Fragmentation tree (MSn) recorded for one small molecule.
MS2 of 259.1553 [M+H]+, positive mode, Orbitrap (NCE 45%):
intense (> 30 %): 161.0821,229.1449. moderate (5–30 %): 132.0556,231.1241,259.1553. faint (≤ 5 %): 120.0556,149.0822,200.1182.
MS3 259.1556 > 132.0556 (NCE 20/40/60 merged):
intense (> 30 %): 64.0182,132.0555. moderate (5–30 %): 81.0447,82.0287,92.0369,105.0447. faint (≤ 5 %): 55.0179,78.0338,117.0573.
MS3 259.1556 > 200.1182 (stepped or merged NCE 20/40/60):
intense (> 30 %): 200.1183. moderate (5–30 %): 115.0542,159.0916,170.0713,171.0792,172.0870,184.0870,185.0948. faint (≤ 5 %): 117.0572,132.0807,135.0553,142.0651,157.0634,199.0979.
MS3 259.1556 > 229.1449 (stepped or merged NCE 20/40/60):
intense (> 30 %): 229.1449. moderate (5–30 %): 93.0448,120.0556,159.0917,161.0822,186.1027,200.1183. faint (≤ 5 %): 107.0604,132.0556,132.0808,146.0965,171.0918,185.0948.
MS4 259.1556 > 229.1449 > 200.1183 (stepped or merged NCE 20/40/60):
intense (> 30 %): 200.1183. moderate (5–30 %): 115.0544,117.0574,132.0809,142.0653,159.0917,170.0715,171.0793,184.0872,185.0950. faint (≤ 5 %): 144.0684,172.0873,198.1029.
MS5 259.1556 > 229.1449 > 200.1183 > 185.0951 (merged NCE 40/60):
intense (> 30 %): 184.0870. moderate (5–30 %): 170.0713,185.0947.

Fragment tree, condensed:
C14H19N4O+ -(C7H13NO)-> C7H6N3+
C14H19N4O+ -(C2H5NO)-> C12H14N3+
C14H19N4O+ -(CH2O)-> C13H17N4+ -(CH3N)-> C12H14N3+ -(CH3)-> C11H11N3+
{"formula": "C14H18N4O", "smiles": "Cc1nc(N2CCC3(CCO3)CC2)c2cc[nH]c2n1"}
